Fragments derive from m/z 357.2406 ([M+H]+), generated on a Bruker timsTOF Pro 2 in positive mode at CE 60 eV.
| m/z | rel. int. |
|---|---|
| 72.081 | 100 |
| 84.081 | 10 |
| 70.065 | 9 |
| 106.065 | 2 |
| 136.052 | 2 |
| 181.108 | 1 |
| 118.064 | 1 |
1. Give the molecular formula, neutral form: C19H28N6O
2. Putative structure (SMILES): N(C(=O)N1CCCC(Nc2ccccc2)C1)c1ccn(CCN(C)C)n1
